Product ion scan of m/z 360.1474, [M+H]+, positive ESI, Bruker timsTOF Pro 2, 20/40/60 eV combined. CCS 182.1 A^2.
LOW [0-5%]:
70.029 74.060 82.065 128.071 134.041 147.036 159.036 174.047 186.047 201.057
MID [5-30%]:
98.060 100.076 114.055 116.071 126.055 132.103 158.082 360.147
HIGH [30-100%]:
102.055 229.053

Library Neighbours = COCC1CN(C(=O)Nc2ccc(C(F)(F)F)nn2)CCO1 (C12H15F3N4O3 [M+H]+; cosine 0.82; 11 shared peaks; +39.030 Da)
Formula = C17H18FN5O3
Rdbe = 11
Smiles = COCC1CN(C(=O)Nc2ccn(-c3cccc(F)c3C#N)n2)CCO1
